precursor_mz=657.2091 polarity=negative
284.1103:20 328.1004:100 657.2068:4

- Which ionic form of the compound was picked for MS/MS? [2M-H]-
- Formula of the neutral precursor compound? C15H17F2NO5
- Structure, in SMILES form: O=C(O)CC(=O)NC1(c2ccc(OC(F)F)cc2)CCOCC1
- Structure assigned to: 2-({4-[4-(difluoromethoxy)phenyl]oxan-4-yl}carbamoyl)acetic acid
- MS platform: Bruker timsTOF Pro 2
- Which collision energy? 20 eV
- Collision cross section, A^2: 234.9
